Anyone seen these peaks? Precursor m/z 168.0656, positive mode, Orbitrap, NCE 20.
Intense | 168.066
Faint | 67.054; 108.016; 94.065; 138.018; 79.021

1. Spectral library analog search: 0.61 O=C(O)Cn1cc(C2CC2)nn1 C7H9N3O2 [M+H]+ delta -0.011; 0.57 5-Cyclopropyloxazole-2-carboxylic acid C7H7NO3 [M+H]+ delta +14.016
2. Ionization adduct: [M+H]+
3. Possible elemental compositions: C8H9NO3 (+0.5 ppm), C6H11F2NS (+1.8 ppm)
4. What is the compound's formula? C8H9NO3
5. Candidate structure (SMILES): O=C(O)c1coc(C2CCC2)n1
